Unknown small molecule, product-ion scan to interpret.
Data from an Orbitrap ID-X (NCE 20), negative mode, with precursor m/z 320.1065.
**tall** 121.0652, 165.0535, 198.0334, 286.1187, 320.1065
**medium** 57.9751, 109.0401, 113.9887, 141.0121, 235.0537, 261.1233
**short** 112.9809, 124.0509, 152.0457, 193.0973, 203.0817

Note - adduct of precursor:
[M-H]-
What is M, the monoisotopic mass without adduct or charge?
321.1147
Determine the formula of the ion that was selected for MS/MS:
C15H18N3O3S-
Assigned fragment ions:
235.0537 C11H11N2O2S-, 198.0334 C7H8N3O2S-, 141.0121 C5H5N2OS-, 121.0652 C8H9O-, 113.9887 C3H2N2OS-, 112.9809 C3HN2OS-, 57.9751 CNS-
What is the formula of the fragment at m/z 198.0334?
C7H8N3O2S-
Determine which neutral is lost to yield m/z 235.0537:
C4H7NO
From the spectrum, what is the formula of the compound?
C15H19N3O3S
Total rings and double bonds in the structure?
8
Notes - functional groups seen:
amide; benzene ring
Name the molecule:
N-({2-[(2,6-dimethylphenoxy)acetyl]hydrazino}carbothioyl)cyclopropanecarboxamide
Propose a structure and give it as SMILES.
Cc1cccc(C)c1OCC(=O)NNC(=S)NC(=O)C1CC1
